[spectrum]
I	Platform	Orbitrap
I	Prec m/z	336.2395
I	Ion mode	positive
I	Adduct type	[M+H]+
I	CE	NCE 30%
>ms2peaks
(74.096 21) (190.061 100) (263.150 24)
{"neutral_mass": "335.2321", "candidate_formulas": "C17H29N5O2 (+0.3 ppm), C17H37NOS2 (+1.7 ppm), C12H30ClN9 (+2.8 ppm), C14H30FN5O3 (-3.1 ppm), C16H33NO6 (+4.3 ppm); 6 CHNOPSFCl formulas within 5 ppm", "formula": "C17H29N5O2", "precursor_ion": "C17H30N5O2+", "fragments": "263.150 C13H19N4O2+; 190.061 C9H8N3O2+; 74.096 C4H12N+", "smiles": "CCN(CC)C(=O)Nc1cc(NC(=O)N(CC)CC)c(C)nc1C"}
